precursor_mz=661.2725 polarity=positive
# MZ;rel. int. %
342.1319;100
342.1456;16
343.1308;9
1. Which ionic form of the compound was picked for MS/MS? [2M+Na]+
2. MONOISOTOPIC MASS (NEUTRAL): 319.1420
3. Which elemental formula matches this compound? C17H21NO5
4. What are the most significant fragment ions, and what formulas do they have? 342.1319 C17H21NNaO5+
5. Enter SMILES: COc1cc(C(=O)O)ccc1CCNC(=O)C1CC2CCC1O2
6. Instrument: Bruker timsTOF Pro 2
7. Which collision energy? 60 eV
8. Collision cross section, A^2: 234.6
